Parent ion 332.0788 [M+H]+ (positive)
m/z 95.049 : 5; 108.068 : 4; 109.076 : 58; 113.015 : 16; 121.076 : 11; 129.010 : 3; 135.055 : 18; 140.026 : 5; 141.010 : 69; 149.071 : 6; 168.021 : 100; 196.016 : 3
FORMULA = C16H14ClN3O3
SMILES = Cc1ccncc1NC(=O)CN1C(=O)COc2ccc(Cl)cc21
INSTRUMENT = Orbitrap ID-X
COLLISION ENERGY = NCE 60
